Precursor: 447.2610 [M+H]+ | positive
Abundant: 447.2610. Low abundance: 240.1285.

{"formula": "C24H30N8O", "instrument": "Orbitrap ID-X", "collision_energy": "NCE 20"}
